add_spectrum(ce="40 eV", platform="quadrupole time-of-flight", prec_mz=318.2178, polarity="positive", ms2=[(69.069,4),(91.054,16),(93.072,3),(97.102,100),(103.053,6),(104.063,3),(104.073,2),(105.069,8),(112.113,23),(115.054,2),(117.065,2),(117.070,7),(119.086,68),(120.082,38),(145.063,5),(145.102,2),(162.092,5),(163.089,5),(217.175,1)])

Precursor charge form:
[M+H]+
Exact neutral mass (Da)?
317.2103
Formulas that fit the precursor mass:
C18H27N3O2 (+0.6 ppm), C8H25F2N9O2 (+1.9 ppm), C15H28FN3O3 (-3.0 ppm), C13H27F4N3O (+4.7 ppm); 11 CHNOPSFCl formulas within 10 ppm
Write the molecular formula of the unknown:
C18H27N3O2
Count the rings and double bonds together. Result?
7
Functional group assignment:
amide; urea; benzene ring
Resolved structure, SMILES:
Cc1cccc(C(CC(=O)NC2CCCCCC2)NC(N)=O)c1
Name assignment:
3-(carbamoylamino)-N-cycloheptyl-3-(3-methylphenyl)propanamide
